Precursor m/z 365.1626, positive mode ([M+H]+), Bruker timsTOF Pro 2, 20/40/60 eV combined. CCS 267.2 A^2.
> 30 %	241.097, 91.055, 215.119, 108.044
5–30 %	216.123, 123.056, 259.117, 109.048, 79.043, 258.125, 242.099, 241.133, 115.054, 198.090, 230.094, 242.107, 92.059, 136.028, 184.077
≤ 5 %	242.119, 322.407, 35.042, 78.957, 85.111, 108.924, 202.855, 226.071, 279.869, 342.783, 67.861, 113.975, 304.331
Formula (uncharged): C20H20N4O3. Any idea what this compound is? 1-{[2-(benzyloxy)pyridin-3-yl]methyl}-3-(6-methoxypyridin-3-yl)urea. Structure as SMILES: COc1ccc(NC(=O)NCc2cccnc2OCc2ccccc2)cn1.
